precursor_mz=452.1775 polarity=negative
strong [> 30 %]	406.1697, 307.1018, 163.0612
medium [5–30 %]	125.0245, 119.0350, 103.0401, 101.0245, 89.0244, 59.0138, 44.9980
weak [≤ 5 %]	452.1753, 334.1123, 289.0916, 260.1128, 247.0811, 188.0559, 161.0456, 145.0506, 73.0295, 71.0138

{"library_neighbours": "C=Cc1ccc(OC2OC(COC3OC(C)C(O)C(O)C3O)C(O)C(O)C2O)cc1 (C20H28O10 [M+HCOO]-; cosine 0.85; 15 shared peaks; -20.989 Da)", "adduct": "[M+HCOO]-", "formula": "C17H29NO10", "class": "Organic oxygen compounds > Organooxygen compounds > Carbohydrates and carbohydrate conjugates", "groups": "alcohol, nitrile, glycoside", "smiles": "CC(C)C(C#N)OC1OC(COC2OC(C)C(O)C(O)C2O)C(O)C(O)C1O", "instrument": "Orbitrap ID-X", "collision_energy": "NCE 20"}
